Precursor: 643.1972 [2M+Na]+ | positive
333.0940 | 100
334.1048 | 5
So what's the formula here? C14H13F3N4O. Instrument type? Bruker timsTOF Pro 2. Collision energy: 20 eV. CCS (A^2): 237.8.
